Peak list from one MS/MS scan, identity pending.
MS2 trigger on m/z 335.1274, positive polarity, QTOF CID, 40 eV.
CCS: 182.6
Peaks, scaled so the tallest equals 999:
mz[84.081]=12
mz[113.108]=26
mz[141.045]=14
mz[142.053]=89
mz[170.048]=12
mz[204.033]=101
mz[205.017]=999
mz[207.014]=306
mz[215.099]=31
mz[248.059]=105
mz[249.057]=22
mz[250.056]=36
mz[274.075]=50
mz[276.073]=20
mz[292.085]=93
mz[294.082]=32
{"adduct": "[M+H]+", "formula": "C16H19ClN4O2", "smiles": "O=C(c1ccn(-c2ccccc2Cl)n1)N1CCN(CCO)CC1", "name": "2-{4-[1-(2-chlorophenyl)-1H-pyrazole-3-carbonyl]piperazin-1-yl}ethan-1-ol"}
